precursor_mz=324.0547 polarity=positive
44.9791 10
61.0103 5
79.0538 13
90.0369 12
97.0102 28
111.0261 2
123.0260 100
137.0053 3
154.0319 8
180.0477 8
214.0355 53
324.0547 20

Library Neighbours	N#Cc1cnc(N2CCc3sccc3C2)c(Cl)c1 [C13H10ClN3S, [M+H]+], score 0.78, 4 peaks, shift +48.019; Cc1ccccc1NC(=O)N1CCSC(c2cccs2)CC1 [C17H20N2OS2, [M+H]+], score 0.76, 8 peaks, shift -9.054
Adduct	[M+H]+
Formula	C15H17NOS3
Fragments	214.0355 C9H12NOS2+, 123.0260 C7H7S+, 97.0102 C5H5S+
Smiles	O=C(Cc1cccs1)N1CCSC(c2cccs2)CC1
Instrument	Orbitrap ID-X
Collision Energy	stepped or merged NCE 15/20/60
